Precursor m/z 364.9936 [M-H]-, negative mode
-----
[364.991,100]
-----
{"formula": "C18H11BrN2O2", "instrument": "Orbitrap ID-X", "collision_energy": "20% (normalized)"}
